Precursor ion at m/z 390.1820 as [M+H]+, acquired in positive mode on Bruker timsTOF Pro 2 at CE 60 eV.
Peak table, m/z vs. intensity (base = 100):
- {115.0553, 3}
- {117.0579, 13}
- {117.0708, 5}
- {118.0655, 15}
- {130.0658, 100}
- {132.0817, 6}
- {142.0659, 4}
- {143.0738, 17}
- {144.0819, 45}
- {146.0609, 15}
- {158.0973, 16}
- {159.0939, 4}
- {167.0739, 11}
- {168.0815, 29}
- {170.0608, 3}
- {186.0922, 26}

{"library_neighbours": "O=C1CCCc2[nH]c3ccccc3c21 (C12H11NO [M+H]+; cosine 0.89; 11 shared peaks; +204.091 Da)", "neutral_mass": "389.1739", "formula": "C23H23N3O3", "class": "Carboxylic acids and derivatives", "groups": "carboxylic acid; amide; benzene ring; indole", "smiles": "O=C(CCCc1c[nH]c2ccccc12)NC(Cc1c[nH]c2ccccc12)C(=O)O"}
